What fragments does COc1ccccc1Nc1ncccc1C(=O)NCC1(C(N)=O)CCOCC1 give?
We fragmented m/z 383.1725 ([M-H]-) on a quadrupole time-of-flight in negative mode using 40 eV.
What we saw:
98.0619 <11> "C5H8NO-"
110.0611 <31> "C6H8NO-"
126.0561 <24> "C6H8NO2-"
128.0720 <87> "C6H10NO2-"
167.0625 <25> "C11H7N2-"
183.0594 <12> "C11H7N2O-"
184.0657 <36> "C11H8N2O-"
222.0695 <12> "C13H8N3O-"
224.0851 <21> "C13H10N3O-"
227.0703 <20>
254.0938 <69> "C14H12N3O2-"
292.0951 <19>
293.1148 <20>
305.1046 <11> "C17H13N4O2-"
324.1347 <100> "C18H18N3O3-"
365.1621 <60> "C20H21N4O3-"
